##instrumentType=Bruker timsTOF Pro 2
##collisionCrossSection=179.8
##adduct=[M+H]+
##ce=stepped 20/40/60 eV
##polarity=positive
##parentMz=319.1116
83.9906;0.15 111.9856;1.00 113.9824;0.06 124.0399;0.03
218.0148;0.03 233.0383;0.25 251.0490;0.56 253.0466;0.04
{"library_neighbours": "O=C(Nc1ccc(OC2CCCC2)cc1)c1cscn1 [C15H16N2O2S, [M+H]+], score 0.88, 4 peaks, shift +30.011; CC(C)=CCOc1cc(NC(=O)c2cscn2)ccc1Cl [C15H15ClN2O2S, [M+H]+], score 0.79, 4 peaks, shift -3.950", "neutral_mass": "318.1038", "candidate_formulas": "C16H18N2O3S (+1.6 ppm), C15H20ClFO4 (+2.9 ppm), C15H23ClO3S (-4.1 ppm), C18H19ClO3 (+6.4 ppm); 64 CHNOPSFCl formulas within 10 ppm", "formula": "C16H18N2O3S", "groups": "amide; methoxy; benzene ring; thiazole", "smiles": "COc1ccc(NC(=O)c2cscn2)cc1OC1CCCC1", "name": "N-[3-(cyclopentyloxy)-4-methoxyphenyl]-1,3-thiazole-4-carboxamide"}
